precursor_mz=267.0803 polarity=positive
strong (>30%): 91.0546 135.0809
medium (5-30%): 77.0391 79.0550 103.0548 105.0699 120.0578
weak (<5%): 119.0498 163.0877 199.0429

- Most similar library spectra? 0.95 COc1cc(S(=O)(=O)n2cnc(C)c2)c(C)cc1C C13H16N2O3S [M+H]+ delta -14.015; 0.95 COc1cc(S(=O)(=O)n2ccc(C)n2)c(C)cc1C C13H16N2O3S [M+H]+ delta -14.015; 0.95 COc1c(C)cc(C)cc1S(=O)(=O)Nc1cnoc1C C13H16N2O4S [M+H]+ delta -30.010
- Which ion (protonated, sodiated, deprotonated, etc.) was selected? [M+H]+
- So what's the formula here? C12H14N2O3S
- Exercise: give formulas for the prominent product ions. 135.0809 C9H11O+; 105.0699 C8H9+; 103.0548 C8H7+; 91.0546 C7H7+; 77.0391 C6H5+
- Proposed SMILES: COc1cc(S(=O)(=O)n2cccn2)c(C)cc1C
- Identity: 1-(5-methoxy-2,4-dimethylbenzenesulfonyl)-1H-pyrazole
- Instrument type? Bruker timsTOF Pro 2
- Energy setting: 20/40/60 eV combined
- Collision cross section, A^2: 156.2
